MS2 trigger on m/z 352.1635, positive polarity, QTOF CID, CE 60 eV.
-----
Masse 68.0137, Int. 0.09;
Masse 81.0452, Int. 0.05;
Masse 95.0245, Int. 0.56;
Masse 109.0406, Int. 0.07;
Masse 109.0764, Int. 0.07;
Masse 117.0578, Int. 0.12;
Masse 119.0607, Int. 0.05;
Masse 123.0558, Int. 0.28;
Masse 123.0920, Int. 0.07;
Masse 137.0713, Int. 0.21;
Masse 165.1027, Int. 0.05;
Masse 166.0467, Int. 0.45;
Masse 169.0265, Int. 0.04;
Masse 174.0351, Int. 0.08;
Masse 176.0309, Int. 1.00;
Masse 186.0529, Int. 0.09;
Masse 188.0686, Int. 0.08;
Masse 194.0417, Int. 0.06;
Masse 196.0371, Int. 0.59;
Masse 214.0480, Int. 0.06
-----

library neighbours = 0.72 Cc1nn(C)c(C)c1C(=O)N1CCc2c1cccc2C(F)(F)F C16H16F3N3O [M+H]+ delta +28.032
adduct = [M+H]+
candidate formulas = C18H20F3N3O (+1.1 ppm), C10H19F2N9O3 (-4.8 ppm), C13H21N9OS (-7.8 ppm), C15H24F3N3OS (-8.5 ppm); 53 CHNOPSFCl formulas within 10 ppm
formula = C18H20F3N3O
fragments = 196.0371 C10H5F3N+; 186.0529 C9H7F3N+; 176.0309 C10H4F2N+; 166.0467 C9H6F2N+; 137.0713 C7H9N2O+; 123.0558 C6H7N2O+; 117.0578 C8H7N+; 68.0137 C3H2NO+
smiles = CCn1cc(C(=O)N2CCc3c2cccc3C(F)(F)F)c(C(C)C)n1
